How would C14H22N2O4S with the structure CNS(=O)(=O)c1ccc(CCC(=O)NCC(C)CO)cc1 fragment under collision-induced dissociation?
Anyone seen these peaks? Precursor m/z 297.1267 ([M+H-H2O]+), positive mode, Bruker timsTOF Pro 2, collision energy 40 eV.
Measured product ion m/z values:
**tall (over 30%)** 198.059 [C9H12NO2S+], 167.016 [C8H7O2S+], 134.097 [C9H12N+], 133.066 [C9H9O+], 120.082 [C8H10N+]
**medium (5 to 30%)** 195.012 [C9H7O3S+], 184.043 [C8H10NO2S+], 169.031 [C8H9O2S+], 159.055, 148.076 [C9H10NO+], 147.046, 131.049 [C9H7O+], 121.065, 119.075 [C8H9N+], 105.071 [C8H9+], 103.055 [C8H7+]
CCS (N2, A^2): 165.2
